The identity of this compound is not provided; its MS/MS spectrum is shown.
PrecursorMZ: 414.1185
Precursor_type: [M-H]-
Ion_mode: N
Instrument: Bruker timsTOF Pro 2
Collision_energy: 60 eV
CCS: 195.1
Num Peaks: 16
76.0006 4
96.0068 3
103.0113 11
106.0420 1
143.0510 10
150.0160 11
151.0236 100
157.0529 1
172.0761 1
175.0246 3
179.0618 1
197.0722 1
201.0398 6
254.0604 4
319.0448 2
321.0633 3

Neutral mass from [M-H]-: 414.1185 + 1.0073 = 415.1258 Da.
Mass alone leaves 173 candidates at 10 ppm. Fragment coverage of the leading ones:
C11H18F4N9O2P +0.1 ppm, 100%
C20H16F3N5O2 +0.4 ppm, 100%
C15H22FN7O2S2 -0.6 ppm, 98%
C15H19F6N5S -1.8 ppm, 99%
C18H21N7OS2 +2.1 ppm, 98%
While C20H16F3N5O2 and C11H18F4N9O2P explain an equal share of the peaks, the assignment goes to C20H16F3N5O2 (+0.4 ppm, RDBE 14).
Identify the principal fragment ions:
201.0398 C7H4F3N4-, loss of C13H11NO2
151.0236 C3H2F3N4-, loss of C17H13NO2
Fragment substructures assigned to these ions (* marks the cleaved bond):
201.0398 *C1=C(C)Nc2nc(C(F)(F)F)nn2C1*
151.0236 *Nc1nc(C(F)(F)F)nn1*
The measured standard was 7-(3-hydroxyphenyl)-5-methyl-N-phenyl-2-(trifluoromethyl)-4H,7H-[1,2,4]triazolo[1,5-a]pyrimidine-6-carboxamide (C20H16F3N5O2), SMILES c1cccc(NC(=O)C2=C(C)Nc3nc(C(F)(F)F)nn3C2c2cccc(O)c2)c1.
